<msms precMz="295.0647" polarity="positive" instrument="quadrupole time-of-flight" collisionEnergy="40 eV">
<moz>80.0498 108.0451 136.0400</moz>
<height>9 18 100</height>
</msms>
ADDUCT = [M+H]+
FORMULA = C14H12ClFN2O2
SMILES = c1(C)ccc(C(=O)N(C)c2ccc(F)c(Cl)c2)c(=O)[nH]1
